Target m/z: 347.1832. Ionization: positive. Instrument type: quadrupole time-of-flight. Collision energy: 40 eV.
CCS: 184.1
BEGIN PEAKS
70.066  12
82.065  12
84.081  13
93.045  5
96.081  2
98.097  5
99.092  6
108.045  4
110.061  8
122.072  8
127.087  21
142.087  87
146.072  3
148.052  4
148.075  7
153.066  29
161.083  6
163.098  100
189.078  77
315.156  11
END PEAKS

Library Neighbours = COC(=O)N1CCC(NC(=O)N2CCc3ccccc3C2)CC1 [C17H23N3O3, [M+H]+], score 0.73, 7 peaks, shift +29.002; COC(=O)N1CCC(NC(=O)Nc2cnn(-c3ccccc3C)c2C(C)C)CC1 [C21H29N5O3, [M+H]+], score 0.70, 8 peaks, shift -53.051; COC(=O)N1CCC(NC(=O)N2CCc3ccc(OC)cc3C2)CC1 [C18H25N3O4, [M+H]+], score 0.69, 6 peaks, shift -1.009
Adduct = [M+H]+
Candidate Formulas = C9H28ClN8O2P (-0.6 ppm), C16H22N6O3 (+1.7 ppm), C15H26N2O7 (+5.6 ppm), C9H27FN8OS2 (+7.5 ppm), C21H22N4O (-9.9 ppm); 49 CHNOPSFCl formulas within 10 ppm
Formula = C16H22N6O3
Precursor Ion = C16H23N6O3+
Diagnostic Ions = 84.081 = tetrahydropyridinium (piperidine type)
Groups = methoxy, urea, carbamate, pyridine, piperidine, pyrazole
Smiles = COC(=O)N1CCCC(NC(=O)Nc2cnc3c(c2)c(C)nn3C)C1
